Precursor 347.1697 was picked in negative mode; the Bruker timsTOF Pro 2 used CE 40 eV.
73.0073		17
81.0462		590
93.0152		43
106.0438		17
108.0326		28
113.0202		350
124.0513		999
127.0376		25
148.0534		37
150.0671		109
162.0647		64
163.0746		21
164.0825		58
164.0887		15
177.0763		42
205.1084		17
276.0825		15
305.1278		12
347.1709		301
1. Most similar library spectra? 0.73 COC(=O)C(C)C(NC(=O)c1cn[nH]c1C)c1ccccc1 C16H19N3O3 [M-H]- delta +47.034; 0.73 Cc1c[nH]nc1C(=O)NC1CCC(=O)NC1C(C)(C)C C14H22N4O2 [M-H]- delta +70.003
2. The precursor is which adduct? [M-H]-
3. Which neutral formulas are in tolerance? C13H28N6OS2 (+1.1 ppm), C18H22F2N4O (+2.3 ppm), C16H27F2N2O2P (-2.4 ppm), C12H24N6O6 (+3.6 ppm); 44 CHNOPSFCl formulas within 10 ppm
4. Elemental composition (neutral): C18H22F2N4O
5. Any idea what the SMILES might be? Cc1nc(C(=O)NC2CCN(C(C)C)C2c2ccc(F)c(F)c2)c[nH]1
6. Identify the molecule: N-[2-(3,4-difluorophenyl)-1-(propan-2-yl)pyrrolidin-3-yl]-2-methyl-1H-imidazole-4-carboxamide
